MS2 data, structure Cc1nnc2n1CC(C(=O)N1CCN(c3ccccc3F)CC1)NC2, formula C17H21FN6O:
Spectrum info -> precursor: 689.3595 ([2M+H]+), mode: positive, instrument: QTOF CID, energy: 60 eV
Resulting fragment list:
- S (above 30% of base peak): 137.0832, 345.1832
- M (5-30%): 137.0922, 139.0979
